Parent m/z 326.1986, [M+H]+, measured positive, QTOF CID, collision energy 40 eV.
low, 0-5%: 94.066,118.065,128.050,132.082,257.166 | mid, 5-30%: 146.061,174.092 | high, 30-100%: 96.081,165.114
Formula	C18H23N5O
Groups	amide, tertiary amine, benzene ring, pyrrolidine
Smiles	O=C(CCN1CCCC1Cn1cncn1)N1CCc2ccccc21
